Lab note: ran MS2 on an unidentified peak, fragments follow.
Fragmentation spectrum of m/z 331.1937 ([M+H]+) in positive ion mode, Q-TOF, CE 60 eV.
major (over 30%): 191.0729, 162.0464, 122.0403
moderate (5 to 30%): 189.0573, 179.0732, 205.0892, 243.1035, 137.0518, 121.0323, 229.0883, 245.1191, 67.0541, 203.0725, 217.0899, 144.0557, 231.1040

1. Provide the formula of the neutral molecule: C18H23FN4O
2. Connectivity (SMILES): c1(-c2ccccc2F)nnc(N2CCCC3(CC3)C2)n1CCOC
